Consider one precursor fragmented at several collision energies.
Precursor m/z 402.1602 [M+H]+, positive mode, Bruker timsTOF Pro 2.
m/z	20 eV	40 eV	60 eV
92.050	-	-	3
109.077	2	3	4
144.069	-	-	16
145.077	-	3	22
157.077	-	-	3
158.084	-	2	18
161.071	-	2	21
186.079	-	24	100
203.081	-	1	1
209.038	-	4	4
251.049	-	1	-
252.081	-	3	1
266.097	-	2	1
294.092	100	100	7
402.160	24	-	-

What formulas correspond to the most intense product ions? 294.092 C13H16N3O3S+; 161.071 C9H9N2O+; 158.084 C10H10N2+; 145.077 C9H9N2+; 144.069 C9H8N2+
Q: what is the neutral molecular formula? C19H23N5O3S
Annotation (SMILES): Cc1cccnc1NC(=O)CCc1nc2cc(S(=O)(=O)N(C)C)ccc2n1C
